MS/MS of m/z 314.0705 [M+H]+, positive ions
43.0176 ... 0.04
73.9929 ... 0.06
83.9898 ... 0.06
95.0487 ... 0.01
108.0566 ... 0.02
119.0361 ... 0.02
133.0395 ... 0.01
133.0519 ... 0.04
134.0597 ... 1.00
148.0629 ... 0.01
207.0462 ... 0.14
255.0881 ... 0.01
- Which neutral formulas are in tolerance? C14H11N5O2S (-0.4 ppm), C15H17Cl2NO2 (-1.3 ppm), C10H14ClF2N3O4 (-2.8 ppm), C8H17Cl2N7S (-3.5 ppm), C8H14Cl2FN7O (+3.6 ppm); 33 CHNOPSFCl formulas within 5 ppm
- Elemental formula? C14H11N5O2S
- Structure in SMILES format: COc1ccc(-c2nnc3sc(-c4cnoc4C)nn23)cc1
- Which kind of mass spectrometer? Orbitrap ID-X
- Energy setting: NCE 60
